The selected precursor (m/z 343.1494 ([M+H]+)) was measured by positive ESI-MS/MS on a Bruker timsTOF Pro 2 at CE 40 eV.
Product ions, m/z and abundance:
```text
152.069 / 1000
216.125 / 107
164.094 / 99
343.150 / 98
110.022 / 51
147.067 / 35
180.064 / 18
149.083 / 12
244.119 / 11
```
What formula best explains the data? C14H17F3N6O
Inferred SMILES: Cc1nc(NC2CCCN(CC(F)(F)F)C2=O)c2cnn(C)c2n1
Can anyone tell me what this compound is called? 3-({1,6-dimethyl-1H-pyrazolo[3,4-d]pyrimidin-4-yl}amino)-1-(2,2,2-trifluoroethyl)piperidin-2-one
